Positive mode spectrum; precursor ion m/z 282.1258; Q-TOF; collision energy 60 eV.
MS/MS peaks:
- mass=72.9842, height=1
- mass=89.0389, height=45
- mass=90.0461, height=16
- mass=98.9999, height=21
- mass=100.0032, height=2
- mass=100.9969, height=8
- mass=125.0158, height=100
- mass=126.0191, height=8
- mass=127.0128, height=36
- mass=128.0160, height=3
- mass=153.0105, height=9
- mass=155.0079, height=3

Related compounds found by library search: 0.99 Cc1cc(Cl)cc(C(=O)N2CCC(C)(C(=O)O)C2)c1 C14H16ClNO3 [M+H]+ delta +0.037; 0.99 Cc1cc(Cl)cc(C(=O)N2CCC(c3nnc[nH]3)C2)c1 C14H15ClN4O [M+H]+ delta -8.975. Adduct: [M+H]+. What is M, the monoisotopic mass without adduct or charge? 281.1183. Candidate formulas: C15H20ClNO2 (+0.9 ppm), C13H16FN3O3 (+3.4 ppm), C9H15N9S (+5.0 ppm); 22 CHNOPSFCl formulas within 10 ppm. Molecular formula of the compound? C15H20ClNO2. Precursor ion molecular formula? C15H21ClNO2+. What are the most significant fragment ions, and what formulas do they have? 153.0105 C8H6ClO+, 125.0158 C7H6Cl+, 89.0389 C7H5+. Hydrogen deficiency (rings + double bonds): 6. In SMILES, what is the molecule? Cc1cc(Cl)cc(C(=O)N2CCCC2C(C)(C)O)c1.
